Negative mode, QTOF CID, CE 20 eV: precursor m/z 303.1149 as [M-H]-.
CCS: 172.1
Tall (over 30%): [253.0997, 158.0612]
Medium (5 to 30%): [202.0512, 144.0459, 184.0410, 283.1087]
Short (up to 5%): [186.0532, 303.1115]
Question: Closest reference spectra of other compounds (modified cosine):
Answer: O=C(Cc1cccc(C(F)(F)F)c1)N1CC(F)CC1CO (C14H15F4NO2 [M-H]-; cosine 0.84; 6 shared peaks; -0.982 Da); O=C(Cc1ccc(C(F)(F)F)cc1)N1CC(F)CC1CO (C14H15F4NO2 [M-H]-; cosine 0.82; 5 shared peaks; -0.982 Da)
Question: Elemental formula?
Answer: C16H17FN2O3
Question: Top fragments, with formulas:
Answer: 283.1087 C16H15N2O3-, 158.0612 C10H8NO-, 144.0459 C9H6NO-
Question: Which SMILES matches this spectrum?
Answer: O=C(Cn1ccc(=O)c2ccccc21)N1CC(F)CC1CO
Question: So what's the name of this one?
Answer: 1-{2-[(2S,4S)-4-fluoro-2-(hydroxymethyl)pyrrolidin-1-yl]-2-oxoethyl}-1,4-dihydroquinolin-4-one
